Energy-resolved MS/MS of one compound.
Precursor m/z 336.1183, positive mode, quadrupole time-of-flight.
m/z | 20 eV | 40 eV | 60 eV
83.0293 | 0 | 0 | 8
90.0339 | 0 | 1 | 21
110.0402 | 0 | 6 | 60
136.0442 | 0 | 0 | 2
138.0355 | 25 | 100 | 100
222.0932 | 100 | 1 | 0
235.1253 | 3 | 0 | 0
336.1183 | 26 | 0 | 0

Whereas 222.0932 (C12H13FNO2+) is the most intense fragment under gentle conditions, 138.0355 (C7H5FNO+) prevails under harsh ones.
{"adduct": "[M+H]+", "fragments": "222.0932 C12H13FNO2+; 138.0355 C7H5FNO+; 110.0402 C6H5FN+; 90.0339 C6H4N+", "formula": "C16H18FN3O2S", "smiles": "CC(C)CC(=O)Nc1ccc(C(=O)N(C)c2nccs2)cc1F", "name": "3-fluoro-N-methyl-4-(3-methylbutanamido)-N-(1,3-thiazol-2-yl)benzamide"}
